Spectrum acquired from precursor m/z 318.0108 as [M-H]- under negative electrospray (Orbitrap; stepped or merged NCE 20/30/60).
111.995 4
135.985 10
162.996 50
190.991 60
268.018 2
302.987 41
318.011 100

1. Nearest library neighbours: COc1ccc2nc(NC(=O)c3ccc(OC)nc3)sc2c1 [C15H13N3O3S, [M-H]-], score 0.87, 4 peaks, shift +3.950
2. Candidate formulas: C14H10ClN3O2S (-0.5 ppm), C12H4ClF2N7 (-1.3 ppm), C12H12ClFNO4P (+1.3 ppm), C10H13Cl2F2NO4 (-2.8 ppm), C11H8ClF2N3O4 (+2.9 ppm); 38 CHNOPSFCl formulas within 5 ppm
3. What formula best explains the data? C14H10ClN3O2S
4. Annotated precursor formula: C14H9ClN3O2S-
5. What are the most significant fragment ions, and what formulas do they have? 302.987 C13H6ClN3O2S-, 111.995 C5H3ClN-
6. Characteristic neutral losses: CH3 (a methyl radical) to 302.987
7. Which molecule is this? 2-chloro-N-(6-methoxy-1,3-benzothiazol-2-yl)nicotinamide
8. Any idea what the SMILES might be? COc1ccc2nc(NC(=O)c3cccnc3Cl)sc2c1
